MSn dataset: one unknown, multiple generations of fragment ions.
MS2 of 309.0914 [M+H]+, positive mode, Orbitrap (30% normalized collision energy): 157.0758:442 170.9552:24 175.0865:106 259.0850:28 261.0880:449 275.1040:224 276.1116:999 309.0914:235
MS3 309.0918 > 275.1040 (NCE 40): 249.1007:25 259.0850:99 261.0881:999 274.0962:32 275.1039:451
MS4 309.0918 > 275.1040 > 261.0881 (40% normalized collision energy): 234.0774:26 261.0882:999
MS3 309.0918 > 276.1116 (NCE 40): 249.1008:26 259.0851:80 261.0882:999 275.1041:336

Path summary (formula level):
C15H13N6S+ -(H2S)-> C15H11N6+ -(CH2)-> C14H9N6+
C15H13N6S+ -(HS)-> C15H12N6+
1. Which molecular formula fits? C15H12N6S
2. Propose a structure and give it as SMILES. Cc1nc2ccccc2nc1CSc1ncnc2nc[nH]c12
